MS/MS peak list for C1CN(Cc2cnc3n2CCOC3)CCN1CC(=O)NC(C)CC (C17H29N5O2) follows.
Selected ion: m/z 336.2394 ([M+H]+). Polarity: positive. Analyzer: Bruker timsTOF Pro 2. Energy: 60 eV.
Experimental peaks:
big peaks: 109.077 [C6H9N2+] 137.071 [C7H9N2O+]
mid-size peaks: 67.041 [C4H5N+] 80.050 [C5H6N+] 81.045 [C4H5N2+] 82.066 [C5H8N+] 83.061 [C4H7N2+] 95.061 [C5H7N2+] 97.077 [C5H9N2+] 98.084 [C5H10N2+] 99.092 [C5H11N2+] 107.060 [C6H7N2+] 110.060 [C6H8NO+] 111.092 [C6H11N2+] 125.071 [C6H9N2O+]
